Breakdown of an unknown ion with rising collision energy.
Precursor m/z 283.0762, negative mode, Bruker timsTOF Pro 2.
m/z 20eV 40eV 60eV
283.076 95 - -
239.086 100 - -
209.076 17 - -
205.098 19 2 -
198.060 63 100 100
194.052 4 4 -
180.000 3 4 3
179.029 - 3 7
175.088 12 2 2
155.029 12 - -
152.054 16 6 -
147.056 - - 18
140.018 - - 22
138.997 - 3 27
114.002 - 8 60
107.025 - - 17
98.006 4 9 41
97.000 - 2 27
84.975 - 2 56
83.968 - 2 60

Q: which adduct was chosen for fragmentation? [M-H]-
Main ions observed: 239.086 C11H15N2O2S-; 209.076 C10H13N2OS-; 155.029 C6H7N2OS-; 140.018 C6H6NOS-; 138.997 C5H3N2OS-; 114.002 C4H4NOS-; 98.006 C4H4NS-; 97.000 C4H3NS-
What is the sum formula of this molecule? C12H16N2O4S
Q: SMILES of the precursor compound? Cc1nc(C(=O)N(CC(=O)O)C2CCOCC2)cs1
